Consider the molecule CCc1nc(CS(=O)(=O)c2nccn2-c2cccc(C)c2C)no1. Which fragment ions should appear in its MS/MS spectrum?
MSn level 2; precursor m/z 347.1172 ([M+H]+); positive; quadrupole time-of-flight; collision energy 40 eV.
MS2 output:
m/z=130.0657; i=17
m/z=132.0812; i=17
m/z=144.0813; i=23
m/z=171.0919; i=31; id=C11H11N2+
m/z=173.1081; i=100; id=C11H13N2+
m/z=189.0489; i=57; id=C10H9N2S+
m/z=201.0489; i=23; id=C11H9N2S+
m/z=219.0595; i=40; id=C11H11N2OS+
